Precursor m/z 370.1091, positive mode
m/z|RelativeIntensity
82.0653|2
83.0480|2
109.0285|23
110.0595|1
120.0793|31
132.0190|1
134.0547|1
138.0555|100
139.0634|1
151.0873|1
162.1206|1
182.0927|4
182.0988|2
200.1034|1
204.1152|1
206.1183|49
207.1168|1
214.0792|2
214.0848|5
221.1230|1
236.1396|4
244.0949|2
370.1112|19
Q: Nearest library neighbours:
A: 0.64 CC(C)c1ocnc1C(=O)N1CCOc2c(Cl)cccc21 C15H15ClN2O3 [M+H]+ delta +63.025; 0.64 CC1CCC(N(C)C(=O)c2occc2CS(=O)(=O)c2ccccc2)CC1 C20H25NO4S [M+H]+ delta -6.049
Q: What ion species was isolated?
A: [M+Na]+
Q: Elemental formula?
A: C18H21NO4S
Q: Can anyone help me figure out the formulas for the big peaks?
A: 206.1183 C12H16NO2+; 138.0555 C7H8NO2+; 120.0793 C6H11NNa+
Q: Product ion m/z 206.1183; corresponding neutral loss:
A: C6H5NaO2S
Q: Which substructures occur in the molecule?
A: amide, sulfone, benzene ring, furan
Q: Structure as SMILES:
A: CN(C(=O)c1occc1CS(=O)(=O)c1ccccc1)C1CCCC1
Q: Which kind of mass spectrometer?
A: Bruker timsTOF Pro 2
Q: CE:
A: 40 eV
Q: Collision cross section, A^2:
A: 189.2
